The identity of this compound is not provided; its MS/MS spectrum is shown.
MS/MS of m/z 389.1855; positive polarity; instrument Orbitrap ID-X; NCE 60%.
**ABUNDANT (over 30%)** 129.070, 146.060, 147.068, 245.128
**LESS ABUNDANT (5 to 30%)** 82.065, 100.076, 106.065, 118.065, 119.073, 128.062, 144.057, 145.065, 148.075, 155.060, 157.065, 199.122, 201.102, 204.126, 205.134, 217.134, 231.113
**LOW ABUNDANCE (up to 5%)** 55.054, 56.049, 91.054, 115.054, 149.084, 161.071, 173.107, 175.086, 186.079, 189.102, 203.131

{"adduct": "[M+H]+", "fragments": "245.128 C14H17N2O2+; 231.113 C13H15N2O2+; 217.134 C13H17N2O+; 157.065 C11H9O+; 147.068 C9H9NO+; 146.060 C9H8NO+; 129.070 C10H9+; 119.073 C8H9N+", "formula": "C24H24N2O3", "rdbe": "14", "smiles": "Cc1cc(NC(=O)COc2ccc3ccccc3c2)ccc1N1CCCCC1=O"}
